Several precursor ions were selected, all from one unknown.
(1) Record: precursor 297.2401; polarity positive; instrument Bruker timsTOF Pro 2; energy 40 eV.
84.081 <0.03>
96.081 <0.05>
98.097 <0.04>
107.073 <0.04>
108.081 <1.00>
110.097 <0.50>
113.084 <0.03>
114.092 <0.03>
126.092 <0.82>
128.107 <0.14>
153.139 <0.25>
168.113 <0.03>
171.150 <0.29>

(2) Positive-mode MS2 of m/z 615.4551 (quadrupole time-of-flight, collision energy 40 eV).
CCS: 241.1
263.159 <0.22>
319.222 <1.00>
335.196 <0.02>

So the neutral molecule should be 296.2328 from 297.2401 as [M+H]+; 296.2329 from 615.4551 as [2M+Na]+.
formula: C14H28N6O
fragments: from the [M+H]+ precursor, 171.150 C9H19N2O+; 153.139 C9H17N2+; 126.092 C7H12NO+; 110.097 C7H12N+; 108.081 C7H10N+
smiles: CN(C)CC1(O)CCCN(Cc2nnnn2C(C)(C)C)C1
